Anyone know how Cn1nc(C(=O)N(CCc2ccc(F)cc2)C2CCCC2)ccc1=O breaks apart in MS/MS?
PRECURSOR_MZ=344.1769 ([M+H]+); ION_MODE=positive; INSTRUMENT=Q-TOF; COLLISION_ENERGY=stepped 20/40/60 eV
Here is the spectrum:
77.0395|5
95.0135|4
103.0551|25
109.0292|4
109.0407|4
111.0559|3
123.0613|56 C8H8F+
137.0355|39 C6H5N2O2+
206.1348|3 C13H17FN+
276.1156|77 C14H15FN3O2+
344.1791|100 C19H23FN3O2+
